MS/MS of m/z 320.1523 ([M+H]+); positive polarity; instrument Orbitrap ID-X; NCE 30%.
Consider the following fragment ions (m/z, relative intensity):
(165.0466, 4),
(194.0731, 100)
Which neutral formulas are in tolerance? C17H22ClN3O (-0.4 ppm), C7H20ClF2N9O (+0.9 ppm), C13H23FN3O3P (-3.4 ppm); 14 CHNOPSFCl formulas within 5 ppm
From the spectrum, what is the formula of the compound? C17H22ClN3O
What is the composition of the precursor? C17H23ClN3O+
Exercise: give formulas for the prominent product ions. 194.0731 C11H13ClN+; 165.0466 C10H10Cl+
What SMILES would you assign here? CC(C)(C)c1nnc(CN2CCCC2c2ccccc2Cl)o1
